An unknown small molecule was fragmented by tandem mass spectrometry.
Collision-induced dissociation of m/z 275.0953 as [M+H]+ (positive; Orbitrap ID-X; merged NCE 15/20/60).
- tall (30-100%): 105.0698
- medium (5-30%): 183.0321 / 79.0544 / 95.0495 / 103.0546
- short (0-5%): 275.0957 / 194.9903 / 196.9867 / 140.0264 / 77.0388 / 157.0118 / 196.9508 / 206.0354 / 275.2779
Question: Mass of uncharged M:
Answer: 274.0873
Question: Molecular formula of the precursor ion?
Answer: C15H16ClN2O+
Question: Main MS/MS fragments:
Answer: 183.0321 C8H8ClN2O+, 105.0698 C8H9+, 79.0544 C6H7+
Question: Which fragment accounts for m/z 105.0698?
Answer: C8H9+
Question: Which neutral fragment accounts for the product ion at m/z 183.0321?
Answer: C7H8
Question: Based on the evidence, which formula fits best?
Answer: C15H15ClN2O
Question: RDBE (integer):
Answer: 9
Question: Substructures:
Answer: amide, aniline nitrogen, benzene ring, aryl chloride
Question: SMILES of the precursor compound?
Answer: Cc1ccccc1CNc1cc(C(N)=O)ccc1Cl
